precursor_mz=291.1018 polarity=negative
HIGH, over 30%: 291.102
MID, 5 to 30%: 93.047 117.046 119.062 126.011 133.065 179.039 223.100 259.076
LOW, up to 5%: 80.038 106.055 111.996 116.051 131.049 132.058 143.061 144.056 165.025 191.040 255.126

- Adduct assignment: [M-H]-
- Uncharged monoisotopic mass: 292.1091
- Composition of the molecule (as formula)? C14H17ClN4O
- Which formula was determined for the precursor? C14H16ClN4O-
- Main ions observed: 179.039 C9H8ClN2-, 119.062 C7H7N2-, 117.046 C7H5N2-
- The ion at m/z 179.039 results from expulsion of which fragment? C5H8N2O
- Number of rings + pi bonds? 8
- Structure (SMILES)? COC1CC(c2ncc[nH]2)N(Cc2ccncc2Cl)C1
- MS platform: Bruker timsTOF Pro 2
- Energy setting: stepped 20/40/60 eV
- Collision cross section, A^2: 166.3
